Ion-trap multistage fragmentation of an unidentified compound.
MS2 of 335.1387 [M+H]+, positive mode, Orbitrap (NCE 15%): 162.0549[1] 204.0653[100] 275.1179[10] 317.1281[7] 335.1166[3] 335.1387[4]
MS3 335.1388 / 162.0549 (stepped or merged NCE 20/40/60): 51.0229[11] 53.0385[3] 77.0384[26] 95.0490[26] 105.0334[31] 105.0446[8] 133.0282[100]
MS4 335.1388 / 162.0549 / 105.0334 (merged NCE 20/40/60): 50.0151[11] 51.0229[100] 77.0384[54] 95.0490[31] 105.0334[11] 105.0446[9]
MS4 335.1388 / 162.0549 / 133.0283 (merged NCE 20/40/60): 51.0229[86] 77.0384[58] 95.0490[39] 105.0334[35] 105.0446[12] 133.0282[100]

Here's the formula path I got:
C20H19N2O3+, minus C11H11NO gives C9H8NO2+, minus C2H3NO gives C7H5O+
C20H19N2O3+, minus C11H11NO gives C9H8NO2+, minus CH3N gives C8H5O2+
formula	C20H18N2O3
smiles	Cc1[nH]c2ccccc2c1C1c2ccccc2C(=O)N1CCC(=O)O
